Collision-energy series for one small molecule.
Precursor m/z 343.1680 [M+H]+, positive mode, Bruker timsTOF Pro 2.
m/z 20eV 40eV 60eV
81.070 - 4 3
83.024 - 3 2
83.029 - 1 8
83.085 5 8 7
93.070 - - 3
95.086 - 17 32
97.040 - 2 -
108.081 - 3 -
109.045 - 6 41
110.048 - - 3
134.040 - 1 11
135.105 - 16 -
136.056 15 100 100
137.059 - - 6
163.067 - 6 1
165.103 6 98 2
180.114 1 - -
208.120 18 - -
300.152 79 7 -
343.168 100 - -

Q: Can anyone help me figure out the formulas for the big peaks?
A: 165.103 C9H13N2O+, 109.045 C7H6F+
Q: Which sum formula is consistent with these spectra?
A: C17H19FN6O
Q: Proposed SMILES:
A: c1(F)ccc(-c2nnn(Cc3noc(C4CCCCC4)n3)n2)cc1C
Q: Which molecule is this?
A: 2-[(5-cyclohexyl-1,2,4-oxadiazol-3-yl)methyl]-5-(4-fluoro-3-methylphenyl)-2H-1,2,3,4-tetrazole
